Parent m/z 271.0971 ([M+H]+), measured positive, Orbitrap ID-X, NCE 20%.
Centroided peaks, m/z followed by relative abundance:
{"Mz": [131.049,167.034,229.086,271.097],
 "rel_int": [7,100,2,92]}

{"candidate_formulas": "C9H14N6O2S (-0.3 ppm), C11H17F3O2S (-1.2 ppm), C16H14O4 (+2.3 ppm); 13 CHNOPSFCl formulas within 5 ppm", "formula": "C16H14O4", "precursor_ion": "C16H15O4+", "fragments": "167.034 C8H7O4+; 131.049 C9H7O+", "rdbe": "10", "class": "Flavonoids / O-methylated flavonoids", "np_class": "Shikimates and Phenylpropanoids > Flavonoids > Flavanones", "name": "Alpinetin", "smiles": "c1ccc(C2CC(=O)c3c(OC)cc(O)cc3O2)cc1", "reported_from": "Boesenbergia rotunda, Alpinia mutica and others"}
